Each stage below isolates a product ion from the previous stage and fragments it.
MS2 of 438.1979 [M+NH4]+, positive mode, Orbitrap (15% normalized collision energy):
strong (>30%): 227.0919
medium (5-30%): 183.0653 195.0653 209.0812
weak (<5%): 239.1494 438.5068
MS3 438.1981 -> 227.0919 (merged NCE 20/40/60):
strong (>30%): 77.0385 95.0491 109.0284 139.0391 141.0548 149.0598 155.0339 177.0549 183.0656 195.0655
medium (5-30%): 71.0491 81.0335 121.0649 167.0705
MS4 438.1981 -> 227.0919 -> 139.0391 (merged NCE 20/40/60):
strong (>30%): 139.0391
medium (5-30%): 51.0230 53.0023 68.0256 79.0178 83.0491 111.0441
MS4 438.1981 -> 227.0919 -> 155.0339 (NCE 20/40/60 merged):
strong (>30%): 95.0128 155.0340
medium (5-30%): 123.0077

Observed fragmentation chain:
C18H32NO11+ -(C7H17NO6)-> C11H15O5+ -(C4H8O2)-> C7H7O3+
C18H32NO11+ -(C7H17NO6)-> C11H15O5+ -(C4H8O)-> C7H7O4+
Formula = C18H28O11
Class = Organic oxygen compounds > Organooxygen compounds > Carbohydrates and carbohydrate conjugates
Smiles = COC(=O)C1=COC(OC2OC(CO)C(O)C(O)C2O)C2C(C)OC(OC)CC12
